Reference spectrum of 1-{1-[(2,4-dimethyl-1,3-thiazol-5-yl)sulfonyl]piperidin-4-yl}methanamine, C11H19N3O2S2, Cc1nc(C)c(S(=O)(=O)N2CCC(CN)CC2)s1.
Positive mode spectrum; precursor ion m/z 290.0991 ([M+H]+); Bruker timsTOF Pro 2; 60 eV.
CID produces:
#mz;Abundance;Annotation
70.995;100;
98.097;50;C6H12N+
112.022;28;C5H6NS+
113.030;24;C5H7NS+
96.081;21;C6H10N+
82.065;14;C5H8N+
138.039;11;
80.050;11;C5H6N+
114.037;11;C5H8NS+
84.081;8;C5H10N+
68.050;5;C4H6N+
94.065;4;C6H8N+
175.985;4;C5H6NO2S2+
168.084;4;
73.011;3;
79.054;3;C6H7+
77.039;3;C6H5+
70.067;3;C4H8N+
124.022;2;C6H6NS+
116.017;2;C4H6NOS+
CCS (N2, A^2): 166.9
